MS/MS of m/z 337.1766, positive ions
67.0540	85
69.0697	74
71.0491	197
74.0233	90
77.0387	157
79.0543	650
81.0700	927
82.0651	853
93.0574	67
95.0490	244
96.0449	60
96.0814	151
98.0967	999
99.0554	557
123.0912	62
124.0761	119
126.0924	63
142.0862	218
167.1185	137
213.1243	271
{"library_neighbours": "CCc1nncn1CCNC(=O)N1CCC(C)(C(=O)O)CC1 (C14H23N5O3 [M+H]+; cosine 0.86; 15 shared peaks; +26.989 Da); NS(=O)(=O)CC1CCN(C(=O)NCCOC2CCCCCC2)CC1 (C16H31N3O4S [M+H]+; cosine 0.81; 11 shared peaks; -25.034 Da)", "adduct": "[M+H]+", "formula": "C17H24N2O5", "fragments": "98.0967 C6H12N+, 82.0651 C5H8N+, 81.0700 C6H9+", "diagnostic_ions": "77.0387 = phenyl", "name": "1-{[2-(4-methoxyphenoxy)ethyl]carbamoyl}-4-methylpiperidine-4-carboxylic acid", "smiles": "COc1ccc(OCCNC(=O)N2CCC(C)(C(=O)O)CC2)cc1", "instrument": "Bruker timsTOF Pro 2", "collision_energy": "60 eV", "ccs": "185.9"}
